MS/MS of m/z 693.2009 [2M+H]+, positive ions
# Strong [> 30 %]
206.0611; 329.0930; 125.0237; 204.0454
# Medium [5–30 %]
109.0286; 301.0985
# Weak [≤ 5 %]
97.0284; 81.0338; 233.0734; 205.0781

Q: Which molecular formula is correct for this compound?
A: C17H15FN2O5
Q: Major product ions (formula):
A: 329.0930 C17H14FN2O4+, 206.0611 C11H9FNO2+, 125.0237 C6H5O3+
Q: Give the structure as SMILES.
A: O=C(O)c1ccc(CNC(=O)c2cc(N3CCCC3=O)ccc2F)o1
Q: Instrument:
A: Bruker timsTOF Pro 2
Q: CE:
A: 60 eV
Q: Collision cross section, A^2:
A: 234.3
